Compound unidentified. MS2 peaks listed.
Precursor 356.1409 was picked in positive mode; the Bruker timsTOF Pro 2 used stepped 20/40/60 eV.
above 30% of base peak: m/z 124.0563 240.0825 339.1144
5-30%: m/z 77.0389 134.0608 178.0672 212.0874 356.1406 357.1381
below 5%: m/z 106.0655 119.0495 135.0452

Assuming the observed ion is [M+H]+, M is 356.1409 - 1.0073 = 355.1336 Da.
For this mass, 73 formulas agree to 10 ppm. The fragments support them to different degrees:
C10H20F2N7O3P +0.8 ppm, 98%
C19H18FN3O3 +1.1 ppm, 98%
C9H16F3N9O3 +2.3 ppm, 98%
C14H19ClFN7O +3.5 ppm, 92%
C13H19FN7O2P +4.0 ppm, 98%
The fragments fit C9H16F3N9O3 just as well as C19H18FN3O3, but the true formula is C19H18FN3O3 (+1.1 ppm, RDBE 12).
Reading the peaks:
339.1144 C19H16FN2O3+, loss of ammonia (H3N)
178.0672 C10H9FNO+, loss of C9H10N2O2
124.0563 C7H7FN+, loss of C12H12N2O3
106.0655 C7H8N+, loss of C12H11FN2O3
77.0389 C6H5+, loss of C13H14FN3O3; phenyl
Interpreted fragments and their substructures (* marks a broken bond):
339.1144 *C(=O)c1cccc(CNC(=O)C2CC(=O)N(c3ccccc3F)C2)c1
178.0672 *C1CC(=O)N(c2ccccc2F)C1
124.0563 *CN(*)c1ccccc1F
106.0655 *NCc1cccc(*)c1
Result: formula C19H18FN3O3, SMILES C(=O)(NCc1cccc(C(N)=O)c1)C1CC(=O)N(c2ccccc2F)C1
